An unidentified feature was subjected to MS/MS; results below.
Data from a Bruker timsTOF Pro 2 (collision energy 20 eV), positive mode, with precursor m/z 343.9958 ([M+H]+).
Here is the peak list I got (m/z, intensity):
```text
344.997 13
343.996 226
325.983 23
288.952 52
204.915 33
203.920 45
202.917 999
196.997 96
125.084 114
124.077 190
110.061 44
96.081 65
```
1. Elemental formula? C13H14BrNO3S
2. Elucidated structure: C#CCNC(=O)C(C)(C)S(=O)(=O)c1ccc(Br)cc1
